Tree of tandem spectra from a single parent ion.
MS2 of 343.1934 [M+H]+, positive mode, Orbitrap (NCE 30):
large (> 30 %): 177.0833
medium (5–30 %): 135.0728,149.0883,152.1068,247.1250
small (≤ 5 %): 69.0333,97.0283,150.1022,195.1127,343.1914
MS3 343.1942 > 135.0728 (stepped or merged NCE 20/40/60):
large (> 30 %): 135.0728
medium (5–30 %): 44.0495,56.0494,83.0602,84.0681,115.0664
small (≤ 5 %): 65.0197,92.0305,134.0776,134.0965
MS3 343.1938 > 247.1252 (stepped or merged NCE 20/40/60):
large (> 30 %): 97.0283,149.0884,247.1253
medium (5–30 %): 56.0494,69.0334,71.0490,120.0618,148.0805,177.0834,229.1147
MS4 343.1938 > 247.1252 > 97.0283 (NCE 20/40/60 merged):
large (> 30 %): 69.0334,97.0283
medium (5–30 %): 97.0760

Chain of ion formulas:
C16H25F2N4O2+ -(C11H16N2O2)-> C5H9F2N2+
C16H25F2N4O2+ -(C5H8N2)-> C11H17F2N2O2+ -(C6H12F2N2)-> C5H5O2+
Formula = C16H24F2N4O2
Smiles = CCn1nccc1C1OCCC1C(=O)N1CCN(CC(F)F)CC1
